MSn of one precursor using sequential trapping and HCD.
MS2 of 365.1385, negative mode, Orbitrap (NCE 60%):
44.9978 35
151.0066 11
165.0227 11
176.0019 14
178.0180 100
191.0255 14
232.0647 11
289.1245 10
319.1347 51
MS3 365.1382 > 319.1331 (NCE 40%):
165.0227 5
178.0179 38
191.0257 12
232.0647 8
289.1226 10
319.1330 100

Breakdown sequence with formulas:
C17H22ClN4O3- -(CH2O2)-> C16H20ClN4O-
1. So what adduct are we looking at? [M+HCOO]-
2. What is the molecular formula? C16H21ClN4O
3. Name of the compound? 7-chloro-N-(4-morpholin-4-ylbutyl)quinazolin-4-amine
4. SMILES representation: Clc1ccc2c(NCCCCN3CCOCC3)ncnc2c1
